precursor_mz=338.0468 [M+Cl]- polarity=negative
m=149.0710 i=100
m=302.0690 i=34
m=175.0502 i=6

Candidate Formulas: C15H14ClN3O2 (-0.2 ppm), C7H18ClN5O4S (+2.0 ppm), C11H15FN3O4P (-3.4 ppm); 22 CHNOPSFCl formulas within 5 ppm
Formula: C15H14ClN3O2
Fragments: 302.0690 C15H13ClN3O2-
Smiles: Cc1ccccc1C(=O)NNC(=O)Nc1ccc(Cl)cc1
Name: N-(4-chlorophenyl)-2-(2-methylbenzoyl)hydrazinecarboxamide
Instrument: Orbitrap ID-X
Collision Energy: 20% (normalized)
